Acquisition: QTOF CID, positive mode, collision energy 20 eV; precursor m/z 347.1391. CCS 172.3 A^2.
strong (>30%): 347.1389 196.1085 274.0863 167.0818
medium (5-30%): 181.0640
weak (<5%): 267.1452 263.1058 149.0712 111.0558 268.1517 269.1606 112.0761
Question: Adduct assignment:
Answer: [M+H]+
Question: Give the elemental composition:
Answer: C13H22N4O5S
Question: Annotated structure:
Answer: CCNC(=O)CN(CC1CCC(c2nc(C)no2)O1)S(C)(=O)=O
